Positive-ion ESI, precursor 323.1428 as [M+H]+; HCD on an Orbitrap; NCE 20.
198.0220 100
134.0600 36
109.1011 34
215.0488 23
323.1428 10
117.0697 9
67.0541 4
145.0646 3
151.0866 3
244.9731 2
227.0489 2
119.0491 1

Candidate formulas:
C9H22N8OS2 (-0.9 ppm), C16H22N2O3S (+1.3 ppm), C21H19FO2 (-4.3 ppm); 23 CHNOPSFCl formulas within 5 ppm
Composition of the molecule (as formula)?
C16H22N2O3S
Which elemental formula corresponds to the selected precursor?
C16H23N2O3S+
Structure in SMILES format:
NS(=O)(=O)Cc1cccc(C(=O)NC2CC23CCCCC3)c1
